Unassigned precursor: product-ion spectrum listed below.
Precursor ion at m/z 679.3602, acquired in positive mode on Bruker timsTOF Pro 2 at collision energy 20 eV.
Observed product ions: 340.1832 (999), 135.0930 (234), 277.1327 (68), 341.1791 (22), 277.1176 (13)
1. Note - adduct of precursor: [2M+H]+
2. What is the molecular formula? C17H23F2N3O2
3. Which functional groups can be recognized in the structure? amide; urea; benzene ring; aryl fluoride
4. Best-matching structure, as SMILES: CC(NC(=O)NCC1(c2ccc(F)cc2)CCC1)C(=O)NCCF
